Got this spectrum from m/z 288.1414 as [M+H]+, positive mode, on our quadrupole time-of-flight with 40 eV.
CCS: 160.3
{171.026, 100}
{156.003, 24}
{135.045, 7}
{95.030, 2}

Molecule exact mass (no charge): 287.1333. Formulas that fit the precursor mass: C11H20F3NO4 (-1.1 ppm), C14H19F2NO3 (+2.9 ppm), C9H20ClF2N5O (+5.8 ppm); 23 CHNOPSFCl formulas within 10 ppm. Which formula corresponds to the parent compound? C14H19F2NO3. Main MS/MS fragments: 171.026 C8H5F2O2+; 156.003 C7H2F2O2+. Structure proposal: COc1c(F)ccc(F)c1C(=O)NCCC(O)C(C)C.
